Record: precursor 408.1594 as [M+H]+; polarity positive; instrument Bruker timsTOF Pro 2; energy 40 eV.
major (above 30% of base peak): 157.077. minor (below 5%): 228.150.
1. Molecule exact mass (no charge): 407.1513
2. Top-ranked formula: C22H22ClN5O
3. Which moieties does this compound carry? tertiary amine, benzene ring, pyrazole, aryl chloride
4. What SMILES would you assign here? CCCN(Cc1ccn(-c2ccccc2)n1)Cc1nnc(-c2ccccc2Cl)o1
